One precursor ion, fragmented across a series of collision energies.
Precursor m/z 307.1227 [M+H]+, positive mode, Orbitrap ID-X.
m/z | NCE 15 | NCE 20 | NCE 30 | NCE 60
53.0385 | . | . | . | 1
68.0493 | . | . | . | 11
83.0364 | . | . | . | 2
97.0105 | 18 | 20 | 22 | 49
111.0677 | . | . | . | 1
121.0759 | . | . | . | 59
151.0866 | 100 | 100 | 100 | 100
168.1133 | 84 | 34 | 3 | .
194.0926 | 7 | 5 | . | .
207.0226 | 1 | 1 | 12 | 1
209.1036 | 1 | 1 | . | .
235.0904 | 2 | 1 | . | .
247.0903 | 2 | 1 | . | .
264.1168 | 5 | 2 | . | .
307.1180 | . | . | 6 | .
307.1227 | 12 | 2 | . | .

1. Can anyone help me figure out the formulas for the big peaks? 168.1133 C8H14N3O+; 151.0866 C8H11N2O+; 121.0759 C7H9N2+; 97.0105 C5H5S+
2. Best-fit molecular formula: C14H18N4O2S
3. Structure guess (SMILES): Cn1nc(CNC(=O)NCc2cccs2)c2c1CCOC2
